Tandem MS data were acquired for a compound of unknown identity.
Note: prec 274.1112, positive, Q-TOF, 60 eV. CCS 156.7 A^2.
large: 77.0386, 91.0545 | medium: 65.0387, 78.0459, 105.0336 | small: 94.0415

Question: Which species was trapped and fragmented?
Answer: [M+H]+
Question: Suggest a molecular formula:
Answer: C12H19NO4S
Question: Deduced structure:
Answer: CCC(CO)NS(=O)(=O)c1cc(C)ccc1OC
